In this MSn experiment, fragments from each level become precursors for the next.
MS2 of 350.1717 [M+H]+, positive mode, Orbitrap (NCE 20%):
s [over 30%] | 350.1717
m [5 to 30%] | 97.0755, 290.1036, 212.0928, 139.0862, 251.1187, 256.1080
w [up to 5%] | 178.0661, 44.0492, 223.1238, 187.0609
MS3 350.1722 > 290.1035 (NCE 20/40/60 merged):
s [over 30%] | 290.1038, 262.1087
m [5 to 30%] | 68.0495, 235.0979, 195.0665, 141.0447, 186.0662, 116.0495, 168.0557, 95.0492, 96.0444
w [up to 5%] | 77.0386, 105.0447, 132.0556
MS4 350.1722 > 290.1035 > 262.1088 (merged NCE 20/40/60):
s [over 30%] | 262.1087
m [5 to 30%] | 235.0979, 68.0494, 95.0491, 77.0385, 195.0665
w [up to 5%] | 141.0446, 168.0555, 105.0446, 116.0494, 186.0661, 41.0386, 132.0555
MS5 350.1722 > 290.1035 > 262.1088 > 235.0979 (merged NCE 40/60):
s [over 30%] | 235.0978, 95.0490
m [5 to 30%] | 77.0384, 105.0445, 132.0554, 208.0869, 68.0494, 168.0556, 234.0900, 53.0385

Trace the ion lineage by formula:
C18H20N7O+ -(C2H8N2)-> C16H12N5O+ -(CO)-> C15H12N5+ -(CHN)-> C14H11N4+
{"formula": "C18H19N7O", "smiles": "O=C1CC2(CN(c3ncnc4c3cnn4-c3ccccc3)C2)NCCN1"}
